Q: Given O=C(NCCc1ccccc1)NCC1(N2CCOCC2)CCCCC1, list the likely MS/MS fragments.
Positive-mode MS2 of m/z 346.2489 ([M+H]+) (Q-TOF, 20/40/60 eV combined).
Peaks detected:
Minor (up to 5%): [67.0551, 93.0704, 122.0974, 199.1806, 225.1602]
Intermediate (5 to 30%): [88.0763, 105.0704]
Dominant (over 30%): [95.0861, 112.1126, 259.1813, 346.2498]
